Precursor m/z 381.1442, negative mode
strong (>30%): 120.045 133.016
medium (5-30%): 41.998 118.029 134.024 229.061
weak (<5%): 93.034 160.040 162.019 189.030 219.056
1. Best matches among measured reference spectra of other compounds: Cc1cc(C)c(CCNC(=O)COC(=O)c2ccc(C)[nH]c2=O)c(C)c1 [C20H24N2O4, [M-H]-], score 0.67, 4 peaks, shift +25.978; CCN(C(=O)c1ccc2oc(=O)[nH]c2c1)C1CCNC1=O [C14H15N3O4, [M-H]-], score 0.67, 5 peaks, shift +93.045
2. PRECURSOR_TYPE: [M-H]-
3. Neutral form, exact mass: 382.1529
4. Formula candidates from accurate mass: C21H25ClF2O2 (+0.9 ppm), C10H24ClN10O2P (+1.3 ppm), C14H27FN4O3S2 (+1.6 ppm), C19H24F2N2O2S (-3.1 ppm), C21H22N2O5 (-3.7 ppm); 59 CHNOPSFCl formulas within 5 ppm
5. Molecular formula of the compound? C21H22N2O5
6. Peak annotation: 229.061 C12H9N2O3-, 160.040 C9H6NO2-, 134.024 C7H4NO2-, 133.016 C7H3NO2-, 120.045 C7H6NO-, 118.029 C7H4NO-, 93.034 C6H5O-, 41.998 CNO-
7. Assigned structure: o1c(=O)[nH]c2cccc(C(=O)N(Cc3ccccc3OC)CC3CCCO3)c12
8. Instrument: Orbitrap ID-X
9. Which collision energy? NCE 60%
